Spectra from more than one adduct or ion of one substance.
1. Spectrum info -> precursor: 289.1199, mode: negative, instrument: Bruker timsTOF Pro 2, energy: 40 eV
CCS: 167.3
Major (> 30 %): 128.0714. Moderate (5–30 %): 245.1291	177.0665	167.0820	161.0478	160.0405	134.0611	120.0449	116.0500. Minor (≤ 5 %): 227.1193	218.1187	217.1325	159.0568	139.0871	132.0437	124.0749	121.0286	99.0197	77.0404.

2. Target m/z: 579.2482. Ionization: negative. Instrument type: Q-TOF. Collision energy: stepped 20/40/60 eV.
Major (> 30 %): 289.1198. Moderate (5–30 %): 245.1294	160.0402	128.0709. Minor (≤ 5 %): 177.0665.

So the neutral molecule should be 290.1272 from 289.1199 as [M-H]-, 290.1277 from 579.2482 as [2M-H]-.
FORMULA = C15H18N2O4
FRAGMENTS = from the [M-H]- precursor, 161.0478 C9H7NO2-; 160.0405 C9H6NO2-; 134.0611 C8H8NO-; 128.0714 C6H10NO2-; 116.0500 C8H6N-
SMILES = O=C(NCC(=O)N1CCC(C(=O)O)CC1)c1ccccc1
